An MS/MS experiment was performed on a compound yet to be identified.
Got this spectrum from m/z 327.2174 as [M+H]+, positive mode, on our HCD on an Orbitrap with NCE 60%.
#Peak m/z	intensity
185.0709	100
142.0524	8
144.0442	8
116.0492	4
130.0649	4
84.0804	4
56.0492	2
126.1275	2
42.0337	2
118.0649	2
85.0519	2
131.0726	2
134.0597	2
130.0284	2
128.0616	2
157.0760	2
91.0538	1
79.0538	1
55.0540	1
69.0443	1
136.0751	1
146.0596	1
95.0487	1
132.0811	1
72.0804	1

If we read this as [M+H]+, the neutral should be 327.2174 - 1.0073 = 326.2101 Da.
Candidates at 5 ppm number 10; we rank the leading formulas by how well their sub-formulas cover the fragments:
C19H26N4O -1.6 ppm, 99%
C11H28ClFN8 -2.5 ppm, 77%
C12H23FN10 +3.1 ppm, 24%
Given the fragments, C19H26N4O is the most plausible formula (-1.6 ppm; RDBE 9).
Annotated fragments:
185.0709 C11H9N2O+, loss of C8H18N2
142.0524 C9H6N2+, loss of C10H21N2O
84.0804 C5H10N+, loss of C14H17N3O; tetrahydropyridinium (piperidine type)
Annotation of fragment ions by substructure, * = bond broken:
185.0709 *C(=O)c1cn(C)nc1-c1ccccc1
142.0524 *c1cn(*)nc1-c1ccccc1
Compound: CC(C)N1CCC(NC(=O)c2cn(C)nc2-c2ccccc2)CC1; Formula: C19H26N4O
